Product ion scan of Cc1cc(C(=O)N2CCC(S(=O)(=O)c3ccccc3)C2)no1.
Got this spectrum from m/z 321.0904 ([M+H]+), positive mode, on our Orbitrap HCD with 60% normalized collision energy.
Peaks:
- small peaks [below 5%]: 53.038 [C4H5+],70.065 [C4H8N+]
- mid-size peaks [5-30%]: 43.018,68.049 [C4H6N+],77.038 [C6H5+],96.044 [C5H6NO+],105.044 [C6H5N2+],110.023 [C5H4NO2+],125.005 [C6H5OS+],141.000 [C6H5O2S+]
- big peaks [above 30% of base peak]: 95.049,128.034
